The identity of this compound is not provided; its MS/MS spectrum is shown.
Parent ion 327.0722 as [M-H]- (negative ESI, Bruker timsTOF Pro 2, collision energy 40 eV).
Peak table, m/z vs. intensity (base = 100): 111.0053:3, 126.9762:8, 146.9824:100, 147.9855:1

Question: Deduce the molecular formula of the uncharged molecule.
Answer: C15H15ClF2N2O2
Question: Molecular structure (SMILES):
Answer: Cc1noc(C)c1C(C)(C)NC(=O)c1ccc(Cl)c(F)c1F
Question: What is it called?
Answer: 4-chloro-N-[2-(3,5-dimethyl-1,2-oxazol-4-yl)propan-2-yl]-2,3-difluorobenzamide
